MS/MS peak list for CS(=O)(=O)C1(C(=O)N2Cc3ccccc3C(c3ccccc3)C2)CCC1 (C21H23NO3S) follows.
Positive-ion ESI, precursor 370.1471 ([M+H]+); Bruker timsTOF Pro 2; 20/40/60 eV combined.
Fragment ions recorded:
Big peaks, above 30% of base peak: 115.054,178.078,193.102 | Mid-size peaks, 5-30%: 71.049,91.054,165.070,178.054,191.085,208.112,290.154,370.148 | Small peaks, below 5%: 112.076,161.027,192.092,234.128,291.160
Collision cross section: 180.7
